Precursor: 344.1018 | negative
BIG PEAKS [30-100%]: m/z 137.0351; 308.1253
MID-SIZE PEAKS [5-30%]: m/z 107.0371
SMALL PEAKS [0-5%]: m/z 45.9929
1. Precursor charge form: [M+Cl]-
2. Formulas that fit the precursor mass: C14H19N3O5 (-0.2 ppm), C15H23N3S2 (-3.0 ppm), C9H19F4N3O4 (+4.0 ppm); 14 CHNOPSFCl formulas within 5 ppm
3. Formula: C14H19N3O5
4. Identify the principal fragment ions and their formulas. 308.1253 C14H18N3O5-; 137.0351 C6H5N2O2-; 45.9929 NO2-
5. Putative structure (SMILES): O=C(CCN1CC(O)CC1CO)Nc1ccccc1[N+](=O)[O-]
6. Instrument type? Orbitrap ID-X
7. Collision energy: NCE 15/20/60 merged
